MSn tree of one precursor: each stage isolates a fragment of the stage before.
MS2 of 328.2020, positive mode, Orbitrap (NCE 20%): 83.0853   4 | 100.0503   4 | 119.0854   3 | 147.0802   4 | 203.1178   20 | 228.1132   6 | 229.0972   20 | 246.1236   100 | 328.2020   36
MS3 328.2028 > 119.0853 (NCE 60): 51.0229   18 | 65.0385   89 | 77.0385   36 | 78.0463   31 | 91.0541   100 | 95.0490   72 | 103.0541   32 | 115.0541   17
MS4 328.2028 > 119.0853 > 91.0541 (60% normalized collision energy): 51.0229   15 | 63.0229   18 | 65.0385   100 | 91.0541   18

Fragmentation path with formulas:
C19H26N3O2+ -(C10H15N3O2)-> C9H11+ -(C2H4)-> C7H7+
What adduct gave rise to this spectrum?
[M+H]+
Neutral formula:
C19H25N3O2
Putative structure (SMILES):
Cc1cccc(CCc2nc(CC(=O)NC3CCCCC3)no2)c1
Proposed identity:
N-cyclohexyl-2-{5-[2-(3-methylphenyl)ethyl]-1,2,4-oxadiazol-3-yl}acetamide
